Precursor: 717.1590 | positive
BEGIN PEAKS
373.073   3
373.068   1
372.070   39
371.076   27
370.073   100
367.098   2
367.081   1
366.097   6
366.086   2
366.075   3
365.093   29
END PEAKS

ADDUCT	[2M+Na]+
NEUTRAL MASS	347.0837
FORMULA	C17H15ClFN3O2
RDBE	11
INSTRUMENT	Bruker timsTOF Pro 2
COLLISION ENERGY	40 eV
CCS	250.4
